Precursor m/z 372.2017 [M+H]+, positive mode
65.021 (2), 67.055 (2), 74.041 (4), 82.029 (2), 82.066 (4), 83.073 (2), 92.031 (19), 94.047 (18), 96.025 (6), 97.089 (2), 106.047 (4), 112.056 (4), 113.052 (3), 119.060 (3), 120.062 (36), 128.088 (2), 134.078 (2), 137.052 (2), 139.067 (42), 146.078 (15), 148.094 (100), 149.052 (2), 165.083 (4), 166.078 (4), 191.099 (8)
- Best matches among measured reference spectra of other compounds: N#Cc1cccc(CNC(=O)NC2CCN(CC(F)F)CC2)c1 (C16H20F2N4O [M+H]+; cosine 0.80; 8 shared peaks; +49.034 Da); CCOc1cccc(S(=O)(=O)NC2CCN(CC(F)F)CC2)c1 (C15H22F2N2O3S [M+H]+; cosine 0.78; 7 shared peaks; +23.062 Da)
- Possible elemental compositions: C16H31F2NO4S (+0.6 ppm), C12H30FN7OS2 (+1.9 ppm), C17H24F3N5O (+3.0 ppm), C16H35Cl2N3S (+4.2 ppm), C14H28F3N5OS (-6.0 ppm); 48 CHNOPSFCl formulas within 10 ppm
- Which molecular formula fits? C17H24F3N5O
- Which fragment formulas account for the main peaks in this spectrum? 191.099 C8H13F2N2O+, 148.094 C7H12F2N+, 146.078 C7H10F2N+, 139.067 C7H8FN2+, 120.062 C5H8F2N+, 96.025 C5H3FN+, 94.047 C3H6F2N+, 92.031 C3H4F2N+
- Resolved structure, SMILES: O=C(NCC1CCCN1CC(F)F)N1CCN(c2ncccc2F)CC1
- Instrument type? Bruker timsTOF Pro 2
- Which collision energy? 60 eV
- CCS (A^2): 188.1
